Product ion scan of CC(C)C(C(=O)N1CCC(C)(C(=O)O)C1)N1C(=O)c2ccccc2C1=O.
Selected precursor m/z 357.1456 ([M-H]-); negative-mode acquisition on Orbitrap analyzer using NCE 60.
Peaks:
strong (>30%): 128.0715 146.0246 159.0324
medium (5-30%): 41.9982
weak (<5%): 116.0504 237.0681
